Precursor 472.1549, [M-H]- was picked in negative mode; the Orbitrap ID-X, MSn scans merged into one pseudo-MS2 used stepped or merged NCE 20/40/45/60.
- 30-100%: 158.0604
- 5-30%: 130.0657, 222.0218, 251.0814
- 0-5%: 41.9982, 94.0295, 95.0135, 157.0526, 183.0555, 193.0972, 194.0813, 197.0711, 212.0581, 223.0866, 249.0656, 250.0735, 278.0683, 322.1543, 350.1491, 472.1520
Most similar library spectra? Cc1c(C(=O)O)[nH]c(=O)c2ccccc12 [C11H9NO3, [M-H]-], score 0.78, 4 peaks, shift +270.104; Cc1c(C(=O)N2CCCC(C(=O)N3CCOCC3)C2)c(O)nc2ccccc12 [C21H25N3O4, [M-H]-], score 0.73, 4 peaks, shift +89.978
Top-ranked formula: C23H27N3O6S
Proposed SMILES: CCN(CC)C(=O)c1cc(NS(=O)(=O)c2ccc3[nH]c(=O)cc(C)c3c2)c(OC)c(OC)c1
